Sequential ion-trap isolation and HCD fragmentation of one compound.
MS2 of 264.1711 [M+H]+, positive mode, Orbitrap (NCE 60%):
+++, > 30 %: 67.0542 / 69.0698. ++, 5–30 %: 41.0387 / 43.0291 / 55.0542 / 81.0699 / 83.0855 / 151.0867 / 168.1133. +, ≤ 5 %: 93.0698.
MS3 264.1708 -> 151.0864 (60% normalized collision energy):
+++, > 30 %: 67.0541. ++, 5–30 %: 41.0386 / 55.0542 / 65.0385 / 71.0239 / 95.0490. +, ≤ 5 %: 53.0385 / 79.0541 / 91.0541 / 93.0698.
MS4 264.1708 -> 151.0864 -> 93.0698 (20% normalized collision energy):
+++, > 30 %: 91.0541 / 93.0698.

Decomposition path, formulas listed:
C14H22N3O2+ -(C6H11NO)-> C8H11N2O+ -(CH2N2O)-> C7H9+
Q: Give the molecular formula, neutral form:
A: C14H21N3O2
Q: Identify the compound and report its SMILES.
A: O=C(Nc1nnc(CC2CCCC2)o1)C1CCCC1
